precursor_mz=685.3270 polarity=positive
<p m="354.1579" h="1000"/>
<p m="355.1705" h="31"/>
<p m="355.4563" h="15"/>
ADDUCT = [2M+Na]+
NEUTRAL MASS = 331.1696
FORMULA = C18H22FN3O2
INSTRUMENT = Bruker timsTOF Pro 2
COLLISION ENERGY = 40 eV
CCS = 264.5
